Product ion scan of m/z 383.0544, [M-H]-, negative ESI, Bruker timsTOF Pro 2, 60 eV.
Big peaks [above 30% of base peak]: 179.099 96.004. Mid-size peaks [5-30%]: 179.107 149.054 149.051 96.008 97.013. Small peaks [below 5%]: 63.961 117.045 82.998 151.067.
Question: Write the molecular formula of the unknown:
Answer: C16H17FN2O4S2
Question: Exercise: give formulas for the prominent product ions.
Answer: 179.099 C10H12FN2-; 149.051 C8H6FN2-; 117.045 C7H5N2-; 96.004 C5H4S-; 63.961 O2S-
Question: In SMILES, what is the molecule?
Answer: Cc1sc(C(=O)O)cc1S(=O)(=O)Nc1cc(F)cc(N2CCCC2)c1
Question: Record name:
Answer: 4-{[3-fluoro-5-(pyrrolidin-1-yl)phenyl]sulfamoyl}-5-methylthiophene-2-carboxylic acid
